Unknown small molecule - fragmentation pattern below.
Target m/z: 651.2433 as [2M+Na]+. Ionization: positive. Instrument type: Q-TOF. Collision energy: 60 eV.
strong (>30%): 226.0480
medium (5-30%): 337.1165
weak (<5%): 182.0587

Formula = C17H18N2O4
Smiles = O=C(O)C1CCCCN1C(=O)Cc1coc(-c2ccccc2)n1
